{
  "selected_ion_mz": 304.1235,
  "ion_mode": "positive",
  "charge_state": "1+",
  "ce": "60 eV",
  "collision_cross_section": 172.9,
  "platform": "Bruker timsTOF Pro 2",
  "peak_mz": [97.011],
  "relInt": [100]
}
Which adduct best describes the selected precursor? [M+H]+. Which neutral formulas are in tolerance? C10H20ClF2N3O3 (+0.3 ppm), C11H18FN5O2S (-1.0 ppm), C9H12F3N9 (-1.8 ppm), C14H23ClNO2P (+2.4 ppm), C14H17N5OS (+2.8 ppm); 34 CHNOPSFCl formulas within 10 ppm. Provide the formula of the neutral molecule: C14H17N5OS. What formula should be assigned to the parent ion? C14H18N5OS+. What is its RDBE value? 9. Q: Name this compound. 3-{4-[(thiophen-3-yl)methyl]piperazine-1-carbonyl}pyrazin-2-amine. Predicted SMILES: Nc1nccnc1C(=O)N1CCN(Cc2ccsc2)CC1.
